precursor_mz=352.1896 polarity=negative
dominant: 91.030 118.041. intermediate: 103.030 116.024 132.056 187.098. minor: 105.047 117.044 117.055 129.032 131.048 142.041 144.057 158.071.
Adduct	[M-H]-
Candidate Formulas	C20H26F3NO (+0.6 ppm), C18H23N7O (+1.3 ppm), C20H32ClNS (+7.0 ppm); 36 CHNOPSFCl formulas within 10 ppm
Formula	C18H23N7O
Groups	nitrile; urea; pyridine; piperazine; pyrazole
Smiles	CC(C)Cn1cc(NC(=O)N2CCN(c3ccc(C#N)cn3)CC2)cn1
Instrument	Bruker timsTOF Pro 2
Collision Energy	60 eV
Ccs	199.8
